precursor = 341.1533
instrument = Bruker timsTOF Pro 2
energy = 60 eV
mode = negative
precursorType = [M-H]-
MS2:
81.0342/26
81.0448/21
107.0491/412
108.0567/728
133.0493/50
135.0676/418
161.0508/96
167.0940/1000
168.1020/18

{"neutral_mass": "342.1604", "precursor_ion": "C17H18FN6O-", "fragments": "167.0940 C7H11N4O-; 161.0508 C9H6FN2-; 135.0676 C6H7N4-; 133.0493 C6H5N4-; 108.0567 C5H6N3-", "formula": "C17H19FN6O", "rdbe": "11", "groups": "methoxy, tertiary amine, benzene ring, pyrrolidine, pyrazole, aryl fluoride", "smiles": "Fc1ccc(-c2n[nH]cc2CN2CC(OC)C(c3c[nH]nn3)C2)cc1"}
